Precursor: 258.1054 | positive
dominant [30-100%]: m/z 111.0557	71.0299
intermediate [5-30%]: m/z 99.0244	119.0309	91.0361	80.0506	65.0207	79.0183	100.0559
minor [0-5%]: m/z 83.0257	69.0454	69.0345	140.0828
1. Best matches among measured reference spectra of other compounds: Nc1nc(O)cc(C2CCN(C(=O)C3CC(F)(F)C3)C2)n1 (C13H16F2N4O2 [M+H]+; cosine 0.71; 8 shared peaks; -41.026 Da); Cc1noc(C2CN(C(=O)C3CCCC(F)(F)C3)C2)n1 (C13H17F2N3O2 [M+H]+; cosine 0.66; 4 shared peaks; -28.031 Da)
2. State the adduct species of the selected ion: [M+H]+
3. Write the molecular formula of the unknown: C11H13F2N3O2
4. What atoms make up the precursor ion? C11H14F2N3O2+
5. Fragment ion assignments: 111.0557 C5H7N2O+; 99.0244 C5H4FO+; 71.0299 C4H4F+
6. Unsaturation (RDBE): 6
7. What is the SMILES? Cc1noc(C2CN(C(=O)C3C(C)C3(F)F)C2)n1
8. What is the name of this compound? 5-[1-(2,2-difluoro-3-methylcyclopropanecarbonyl)azetidin-3-yl]-3-methyl-1,2,4-oxadiazole
9. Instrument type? Bruker timsTOF Pro 2
10. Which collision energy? 40 eV
11. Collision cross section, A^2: 157.4
